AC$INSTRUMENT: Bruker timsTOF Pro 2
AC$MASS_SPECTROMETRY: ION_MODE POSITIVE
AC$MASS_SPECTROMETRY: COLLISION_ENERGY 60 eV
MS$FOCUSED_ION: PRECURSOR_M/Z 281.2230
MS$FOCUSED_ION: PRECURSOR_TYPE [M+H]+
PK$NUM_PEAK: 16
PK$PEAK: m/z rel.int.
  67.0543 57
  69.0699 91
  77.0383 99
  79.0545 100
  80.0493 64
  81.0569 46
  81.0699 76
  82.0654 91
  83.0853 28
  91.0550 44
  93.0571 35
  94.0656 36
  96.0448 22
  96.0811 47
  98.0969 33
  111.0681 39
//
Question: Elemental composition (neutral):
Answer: C16H28N2O2
Question: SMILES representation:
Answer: O=C(NCCC1CCCCC1)C1NCC12CCOCC2
